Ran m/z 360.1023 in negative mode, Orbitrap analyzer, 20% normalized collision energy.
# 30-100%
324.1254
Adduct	[M+Cl]-
Neutral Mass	325.1327
Candidate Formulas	C20H15N5 (+0.5 ppm), C12H25ClN3O3P (+2.1 ppm), C13H21F2NO6 (-2.4 ppm), C19H19NO4 (+4.6 ppm), C11H21ClF5N3 (-4.7 ppm); 19 CHNOPSFCl formulas within 5 ppm
Formula	C20H15N5
Fragments	324.1254 C20H14N5-
Groups	aniline nitrogen, benzene ring, imidazole
Smiles	c1cc(Nc2nc3ccccc3[nH]2)cc(-c2nc3ccccc3[nH]2)c1
